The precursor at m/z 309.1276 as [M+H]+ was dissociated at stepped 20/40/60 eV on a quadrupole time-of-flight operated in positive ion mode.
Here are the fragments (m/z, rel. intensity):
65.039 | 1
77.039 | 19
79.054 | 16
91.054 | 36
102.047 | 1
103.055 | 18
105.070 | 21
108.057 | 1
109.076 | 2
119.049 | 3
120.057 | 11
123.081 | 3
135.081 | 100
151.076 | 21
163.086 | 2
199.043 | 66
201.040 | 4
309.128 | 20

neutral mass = 308.1195
precursor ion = C15H21N2O3S+
fragments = 199.043 C9H11O3S+; 135.081 C9H11O+; 105.070 C8H9+; 91.054 C7H7+; 77.039 C6H5+
diagnostic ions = 77.039 = phenyl
formula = C15H20N2O3S
rdbe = 7
groups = methoxy; benzene ring; imidazole
smiles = CCc1nc(C)cn1S(=O)(=O)c1cc(C)c(OC)cc1C
name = 2-ethyl-1-(4-methoxy-2,5-dimethylbenzenesulfonyl)-4-methyl-1H-imidazole
